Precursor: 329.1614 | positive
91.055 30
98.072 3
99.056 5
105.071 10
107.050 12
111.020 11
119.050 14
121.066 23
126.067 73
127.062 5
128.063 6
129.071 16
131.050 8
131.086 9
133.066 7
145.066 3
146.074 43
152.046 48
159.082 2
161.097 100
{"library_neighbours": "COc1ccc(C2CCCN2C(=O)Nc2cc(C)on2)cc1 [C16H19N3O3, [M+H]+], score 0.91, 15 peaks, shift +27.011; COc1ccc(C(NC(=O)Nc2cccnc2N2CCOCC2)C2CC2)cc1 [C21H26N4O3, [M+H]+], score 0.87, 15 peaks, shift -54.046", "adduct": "[M+H]+", "neutral_mass": "328.1535", "candidate_formulas": "C17H20N4O3 (+1.8 ppm), C15H22F2N4S (+2.4 ppm), C15H17FN8 (-5.8 ppm), C14H26F2O4S (+6.5 ppm), C15H30Cl2O3 (-9.4 ppm); 45 CHNOPSFCl formulas within 10 ppm", "formula": "C17H20N4O3", "fragments": "161.097 C11H13O+, 152.046 C6H6N3O2+, 129.071 C10H9+, 126.067 C5H8N3O+, 121.066 C8H9O+, 119.050 C8H7O+, 107.050 C7H7O+, 91.055 C7H7+", "smiles": "COc1ccc(C(NC(=O)Nc2cncnc2OC)C2CC2)cc1", "name": "3-[cyclopropyl(4-methoxyphenyl)methyl]-1-(4-methoxypyrimidin-5-yl)urea", "instrument": "Bruker timsTOF Pro 2", "collision_energy": "40 eV", "ccs": "179.1"}
